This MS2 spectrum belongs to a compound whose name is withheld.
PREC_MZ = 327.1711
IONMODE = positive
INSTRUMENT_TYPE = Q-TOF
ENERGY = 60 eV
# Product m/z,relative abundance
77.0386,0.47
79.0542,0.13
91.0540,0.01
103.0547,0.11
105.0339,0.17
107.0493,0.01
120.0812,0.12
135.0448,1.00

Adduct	[M+H]+
Formula	C19H22N2O3
Smiles	CN(Cc1ccc2c(c1)OCO2)C(=O)CC(N)Cc1ccccc1
